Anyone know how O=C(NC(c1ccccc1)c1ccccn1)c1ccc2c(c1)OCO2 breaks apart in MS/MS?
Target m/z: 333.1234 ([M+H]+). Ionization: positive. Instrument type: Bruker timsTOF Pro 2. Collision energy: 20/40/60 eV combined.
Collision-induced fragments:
121.029;93,149.024;272,167.073;335,168.081;999,333.124;52
